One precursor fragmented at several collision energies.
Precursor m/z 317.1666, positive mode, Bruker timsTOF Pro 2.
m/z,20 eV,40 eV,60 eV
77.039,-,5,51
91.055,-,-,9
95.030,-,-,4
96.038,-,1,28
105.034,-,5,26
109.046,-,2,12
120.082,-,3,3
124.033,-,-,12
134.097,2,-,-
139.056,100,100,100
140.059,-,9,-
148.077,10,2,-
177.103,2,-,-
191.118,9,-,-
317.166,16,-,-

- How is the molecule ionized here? [M+H]+
- Identify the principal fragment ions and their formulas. 139.056 C8H8FO+; 124.033 C7H5FO+; 109.046 C7H6F+; 96.038 C6H5F+; 77.039 C6H5+
- Best-fit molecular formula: C18H21FN2O2
- Propose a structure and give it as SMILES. COc1ccc(CN(C)C(=O)c2cccc(N(C)C)c2)cc1F
